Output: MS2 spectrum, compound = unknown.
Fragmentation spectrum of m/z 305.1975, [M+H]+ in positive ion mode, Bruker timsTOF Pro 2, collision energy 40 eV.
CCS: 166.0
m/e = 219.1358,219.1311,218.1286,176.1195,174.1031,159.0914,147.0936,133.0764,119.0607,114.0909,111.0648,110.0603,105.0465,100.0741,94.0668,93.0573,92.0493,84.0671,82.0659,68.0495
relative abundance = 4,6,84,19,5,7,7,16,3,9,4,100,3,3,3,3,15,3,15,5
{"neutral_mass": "304.1899", "precursor_ion": "C16H25N4O2+", "neutral_losses": "C4H9NO (morpholine) to 218.1286", "formula": "C16H24N4O2", "rdbe": "7", "groups": "lactam, secondary amine, tertiary amine, pyridine, morpholine", "smiles": "n1cccc(CNC2CC(=O)N(CCN3CCOCC3)C2)c1"}
